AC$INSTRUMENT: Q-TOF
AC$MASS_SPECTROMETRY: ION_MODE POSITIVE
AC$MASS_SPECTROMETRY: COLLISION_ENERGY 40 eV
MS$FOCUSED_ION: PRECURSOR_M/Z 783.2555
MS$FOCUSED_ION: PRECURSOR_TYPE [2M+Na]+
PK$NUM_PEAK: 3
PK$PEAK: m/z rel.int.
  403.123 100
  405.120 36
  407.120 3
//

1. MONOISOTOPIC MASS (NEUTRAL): 380.1325
2. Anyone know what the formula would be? C19H25ClN2O2S
3. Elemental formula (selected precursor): C38H50Cl2N4NaO4S2+
